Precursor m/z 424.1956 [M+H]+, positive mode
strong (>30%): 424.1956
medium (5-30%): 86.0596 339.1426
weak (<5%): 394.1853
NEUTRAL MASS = 423.1882
FORMULA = C20H24F3N5O2
FRAGMENTS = 339.1426 C16H18F3N4O+, 86.0596 C4H8NO+
SMILES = CC(C)n1nc(-c2cnc(N)c(OC(F)(F)F)c2)cc1C1C2CN(C3COC3)CC21
NAME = DLK-IN-1
INSTRUMENT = Orbitrap ID-X
COLLISION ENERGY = 20% (normalized)
